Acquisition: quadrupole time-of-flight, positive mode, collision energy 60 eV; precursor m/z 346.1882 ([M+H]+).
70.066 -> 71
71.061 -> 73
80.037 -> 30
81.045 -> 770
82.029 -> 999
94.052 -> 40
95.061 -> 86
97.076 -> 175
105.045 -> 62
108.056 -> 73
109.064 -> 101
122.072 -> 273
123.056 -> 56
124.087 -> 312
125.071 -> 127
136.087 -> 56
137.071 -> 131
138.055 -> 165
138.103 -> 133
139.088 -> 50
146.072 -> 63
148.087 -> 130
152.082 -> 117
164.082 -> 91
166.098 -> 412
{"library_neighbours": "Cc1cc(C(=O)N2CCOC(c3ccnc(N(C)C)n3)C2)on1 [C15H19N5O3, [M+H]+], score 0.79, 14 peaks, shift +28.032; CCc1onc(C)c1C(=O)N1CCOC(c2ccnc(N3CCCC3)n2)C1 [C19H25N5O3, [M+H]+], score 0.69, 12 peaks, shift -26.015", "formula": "C17H23N5O3", "precursor_ion": "C17H24N5O3+", "fragments": "166.098 C8H12N3O+; 138.103 C7H12N3+; 138.055 C7H8NO2+; 137.071 C7H9N2O+; 124.087 C6H10N3+; 122.072 C6H8N3+; 82.029 C4H4NO+; 81.045 C4H5N2+", "smiles": "Cc1noc(CC)c1C(=O)N1CCOC(c2ccnc(N(C)C)n2)C1"}
